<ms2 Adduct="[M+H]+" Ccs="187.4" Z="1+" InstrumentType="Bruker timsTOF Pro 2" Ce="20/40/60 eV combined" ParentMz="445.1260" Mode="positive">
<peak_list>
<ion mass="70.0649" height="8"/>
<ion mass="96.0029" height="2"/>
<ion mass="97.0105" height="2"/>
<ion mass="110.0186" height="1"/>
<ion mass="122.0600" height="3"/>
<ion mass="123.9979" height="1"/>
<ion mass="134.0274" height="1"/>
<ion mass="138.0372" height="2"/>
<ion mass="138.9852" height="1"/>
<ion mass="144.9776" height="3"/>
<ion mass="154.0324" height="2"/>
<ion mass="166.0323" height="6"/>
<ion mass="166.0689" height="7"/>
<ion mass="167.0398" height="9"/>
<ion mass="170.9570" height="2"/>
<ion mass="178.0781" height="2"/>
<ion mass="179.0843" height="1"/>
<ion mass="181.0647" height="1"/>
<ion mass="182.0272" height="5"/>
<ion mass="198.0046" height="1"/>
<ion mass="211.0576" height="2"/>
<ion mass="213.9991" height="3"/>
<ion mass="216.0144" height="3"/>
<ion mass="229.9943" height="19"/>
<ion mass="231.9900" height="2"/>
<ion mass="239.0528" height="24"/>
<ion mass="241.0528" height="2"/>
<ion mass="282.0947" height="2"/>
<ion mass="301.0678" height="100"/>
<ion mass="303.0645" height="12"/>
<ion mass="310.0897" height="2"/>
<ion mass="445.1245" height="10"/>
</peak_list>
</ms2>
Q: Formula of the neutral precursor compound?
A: C22H24N2O4S2
Q: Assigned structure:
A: O=C(Cc1ccc(S(=O)(=O)N2CCCC2)s1)NCCOc1ccc2ccccc2c1
Q: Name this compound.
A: N-[2-(naphthalen-2-yloxy)ethyl]-2-[5-(pyrrolidine-1-sulfonyl)thiophen-2-yl]acetamide
